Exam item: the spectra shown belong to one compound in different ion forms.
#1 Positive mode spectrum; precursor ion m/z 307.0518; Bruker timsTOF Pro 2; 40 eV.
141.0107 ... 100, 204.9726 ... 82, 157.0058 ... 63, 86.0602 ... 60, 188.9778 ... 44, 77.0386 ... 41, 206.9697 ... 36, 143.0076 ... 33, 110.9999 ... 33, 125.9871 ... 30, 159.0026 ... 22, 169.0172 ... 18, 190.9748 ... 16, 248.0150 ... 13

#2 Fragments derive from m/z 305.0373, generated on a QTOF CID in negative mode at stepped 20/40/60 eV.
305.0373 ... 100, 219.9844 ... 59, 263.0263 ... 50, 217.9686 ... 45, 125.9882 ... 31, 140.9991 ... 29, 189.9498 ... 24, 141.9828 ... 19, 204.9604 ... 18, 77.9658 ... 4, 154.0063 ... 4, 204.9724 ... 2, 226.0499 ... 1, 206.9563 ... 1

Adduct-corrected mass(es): 306.0445 from 307.0518 as [M+H]+; 306.0446 from 305.0373 as [M-H]-.
Elemental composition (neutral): C11H15ClN2O4S. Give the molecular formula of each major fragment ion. from the [M+H]+ precursor, 204.9726 C7H6ClO3S+; 188.9778 C7H6ClO2S+; 141.0107 C7H6ClO+; 86.0602 C4H8NO+; 77.0386 C6H5+. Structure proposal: COc1ccc(S(=O)(=O)NCCNC(C)=O)cc1Cl.
